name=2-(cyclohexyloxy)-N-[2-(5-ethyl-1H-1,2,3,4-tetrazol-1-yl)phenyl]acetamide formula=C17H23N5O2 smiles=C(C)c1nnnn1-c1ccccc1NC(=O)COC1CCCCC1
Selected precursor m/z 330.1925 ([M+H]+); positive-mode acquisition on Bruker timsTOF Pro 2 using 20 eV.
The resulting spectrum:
83.0863(0.035);146.0721(0.050);162.1033(1.000);172.0876(0.103);174.1032(0.237);190.1094(0.057);202.0991(0.043);220.1083(0.034);248.1148(0.444);330.1933(0.081)
CCS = 183.8
